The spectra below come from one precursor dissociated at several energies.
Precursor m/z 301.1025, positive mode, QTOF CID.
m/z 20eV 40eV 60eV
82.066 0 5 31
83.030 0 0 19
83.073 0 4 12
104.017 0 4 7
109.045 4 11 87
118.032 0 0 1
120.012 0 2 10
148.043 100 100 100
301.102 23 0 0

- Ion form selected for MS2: [M+H]+
- Provide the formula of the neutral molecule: C13H17FN2O3S
- Output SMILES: C1CN(CC(=O)NCc2ccccc2F)CCS1(=O)=O
